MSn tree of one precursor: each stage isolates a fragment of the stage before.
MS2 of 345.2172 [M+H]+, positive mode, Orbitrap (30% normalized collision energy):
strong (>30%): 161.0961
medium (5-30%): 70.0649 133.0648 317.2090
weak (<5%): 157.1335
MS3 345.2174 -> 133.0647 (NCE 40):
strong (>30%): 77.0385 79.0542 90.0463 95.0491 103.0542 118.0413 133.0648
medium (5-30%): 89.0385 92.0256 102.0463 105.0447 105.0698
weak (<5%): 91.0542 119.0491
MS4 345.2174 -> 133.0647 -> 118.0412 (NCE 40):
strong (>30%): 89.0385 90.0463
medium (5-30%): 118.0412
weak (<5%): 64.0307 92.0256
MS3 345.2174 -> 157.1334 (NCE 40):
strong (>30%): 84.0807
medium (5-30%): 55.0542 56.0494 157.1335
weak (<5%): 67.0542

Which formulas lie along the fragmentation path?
C20H29N2O3+ -(C11H20N2O2)-> C9H9O+ -(CH3)-> C8H6O+
C20H29N2O3+ -(C12H12O2)-> C8H17N2O+
Q: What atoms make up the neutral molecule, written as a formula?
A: C20H28N2O3
Q: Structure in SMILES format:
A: C1(C(=O)N2CCC(N(C)C(C)=O)CC2)(c2ccc(OC)cc2)CCC1
